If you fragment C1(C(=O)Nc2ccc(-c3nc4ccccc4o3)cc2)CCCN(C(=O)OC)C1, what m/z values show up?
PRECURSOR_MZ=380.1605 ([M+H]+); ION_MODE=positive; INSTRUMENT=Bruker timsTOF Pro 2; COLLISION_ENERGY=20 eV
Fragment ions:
380.161 100
362.150 3
348.135 90
320.140 9
237.067 9
211.087 82
170.082 41
142.087 57
112.076 5
84.082 5
